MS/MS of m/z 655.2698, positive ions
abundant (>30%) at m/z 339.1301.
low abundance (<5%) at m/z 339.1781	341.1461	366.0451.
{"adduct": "[2M+Na]+", "neutral_mass": "316.1399", "formula": "C15H19F3N2O2", "rdbe": "6", "instrument": "Bruker timsTOF Pro 2", "collision_energy": "20 eV", "ccs": "236.0"}
